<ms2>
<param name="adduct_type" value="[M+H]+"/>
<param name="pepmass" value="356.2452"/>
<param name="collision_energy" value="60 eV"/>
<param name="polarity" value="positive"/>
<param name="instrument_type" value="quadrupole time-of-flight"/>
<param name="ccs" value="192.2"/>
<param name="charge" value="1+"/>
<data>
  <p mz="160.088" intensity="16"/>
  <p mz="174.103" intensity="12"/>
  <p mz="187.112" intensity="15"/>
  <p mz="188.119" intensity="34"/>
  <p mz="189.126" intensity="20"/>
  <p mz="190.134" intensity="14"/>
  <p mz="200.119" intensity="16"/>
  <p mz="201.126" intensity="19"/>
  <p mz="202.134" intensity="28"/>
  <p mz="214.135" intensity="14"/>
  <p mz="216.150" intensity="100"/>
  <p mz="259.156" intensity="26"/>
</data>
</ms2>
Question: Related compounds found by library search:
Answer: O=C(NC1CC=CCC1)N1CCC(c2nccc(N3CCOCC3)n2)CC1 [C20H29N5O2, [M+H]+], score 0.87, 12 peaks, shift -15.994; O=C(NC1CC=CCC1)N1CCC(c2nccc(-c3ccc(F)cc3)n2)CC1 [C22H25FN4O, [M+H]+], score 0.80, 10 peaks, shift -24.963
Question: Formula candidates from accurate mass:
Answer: C17H30FN5O2 (-1.2 ppm), C20H29N5O (+2.0 ppm), C15H35FN3O3P (-5.9 ppm), C16H35ClFN3O2 (-6.4 ppm), C17H35F2NO2S (+6.4 ppm); 18 CHNOPSFCl formulas within 10 ppm
Question: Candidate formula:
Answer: C20H29N5O
Question: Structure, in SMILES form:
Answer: O=C(NC1CC=CCC1)N1CCC(c2nccc(N3CCCC3)n2)CC1
